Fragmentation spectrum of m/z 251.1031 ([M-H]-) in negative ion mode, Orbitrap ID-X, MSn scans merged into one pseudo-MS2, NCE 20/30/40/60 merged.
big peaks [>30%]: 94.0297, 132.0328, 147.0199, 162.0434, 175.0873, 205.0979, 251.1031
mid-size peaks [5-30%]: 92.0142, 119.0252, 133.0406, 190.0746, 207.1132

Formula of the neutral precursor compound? C12H16N2O4. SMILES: CCCN(CC(=O)O)C(=O)c1cccnc1OC.
